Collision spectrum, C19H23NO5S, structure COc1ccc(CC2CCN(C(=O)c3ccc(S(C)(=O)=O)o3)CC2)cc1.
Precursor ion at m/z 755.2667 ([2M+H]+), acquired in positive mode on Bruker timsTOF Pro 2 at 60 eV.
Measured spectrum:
+++ (> 30 %): [378.1370 [C19H24NO5S+]]
++ (5–30 %): [135.0432 [C8H7O2+] / 147.0790 [C10H11O+] / 147.0837 / 163.1142 / 172.9908 [C6H5O4S+] / 270.0780 [C12H16NO4S+]]
+ (≤ 5 %): [159.0807 [C11H11O+] / 161.0980 / 189.1281 [C13H17O+] / 270.0748]
Ion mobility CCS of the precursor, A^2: 274.5
